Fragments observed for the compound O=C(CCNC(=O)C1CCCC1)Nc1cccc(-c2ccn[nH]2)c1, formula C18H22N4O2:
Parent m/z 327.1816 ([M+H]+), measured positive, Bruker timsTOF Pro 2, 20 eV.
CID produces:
69.0704 = 0.024 <C5H9+>
97.0651 = 0.093 <C6H9O+>
126.0917 = 0.060 <C7H12NO+>
160.0871 = 0.141 <C9H10N3+>
168.1025 = 1.000 <C9H14NO2+>
214.0983 = 0.044 <C12H12N3O+>
231.1248 = 0.033 <C12H15N4O+>
327.1818 = 0.022 <C18H23N4O2+>
CCS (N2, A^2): 180.6
